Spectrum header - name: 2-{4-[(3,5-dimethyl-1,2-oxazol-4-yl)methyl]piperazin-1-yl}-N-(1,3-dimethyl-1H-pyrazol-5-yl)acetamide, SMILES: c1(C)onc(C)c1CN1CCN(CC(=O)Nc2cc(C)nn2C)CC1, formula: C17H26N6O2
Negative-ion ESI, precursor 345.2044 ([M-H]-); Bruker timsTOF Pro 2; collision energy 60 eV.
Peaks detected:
MAJOR (>30%)	95.0494 [C6H7O-]	108.0566 [C5H6N3-]	110.0728 [C5H8N3-]	150.0676 [C7H8N3O-]
MODERATE (5-30%)	122.0353 [C5H4N3O-]	179.0943 [C8H11N4O-]	236.1523 [C11H18N5O-]
MINOR (<5%)	138.0666 [C6H8N3O-]
